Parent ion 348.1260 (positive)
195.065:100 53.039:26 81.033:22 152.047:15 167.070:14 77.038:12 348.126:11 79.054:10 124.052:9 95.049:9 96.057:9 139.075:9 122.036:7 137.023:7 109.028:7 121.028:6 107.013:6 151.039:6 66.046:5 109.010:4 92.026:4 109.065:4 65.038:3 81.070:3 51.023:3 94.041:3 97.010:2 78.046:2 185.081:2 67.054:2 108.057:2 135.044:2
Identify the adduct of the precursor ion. [M+H]+
Which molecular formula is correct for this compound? C18H21NO4S
Groups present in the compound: amide, methoxy, benzene ring, thiophene
Suggested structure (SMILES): COc1cc(C(=O)NCC2(c3cccs3)CC2)cc(OC)c1OC
Instrument: Orbitrap ID-X, MSn scans merged into one pseudo-MS2
Energy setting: stepped or merged NCE 15/20/30/40/60
